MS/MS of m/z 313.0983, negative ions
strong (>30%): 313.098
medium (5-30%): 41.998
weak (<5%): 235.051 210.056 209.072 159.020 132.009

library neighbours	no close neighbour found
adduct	[M-H]-
candidate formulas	C20H14N2O2 (+0.2 ppm), C12H24ClFN2S2 (+0.7 ppm), C12H16ClFN6O (-0.8 ppm), C17H15FN2O3 (-3.5 ppm); 27 CHNOPSFCl formulas within 5 ppm
formula	C20H14N2O2
fragments	235.051 C14H7N2O2-; 41.998 CNO-
smiles	O=C(Nc1ccc2nc(-c3ccccc3)oc2c1)c1ccccc1
name	N-(2-phenyl-1,3-benzoxazol-6-yl)benzamide
instrument	Orbitrap ID-X
collision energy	NCE 20/60 merged
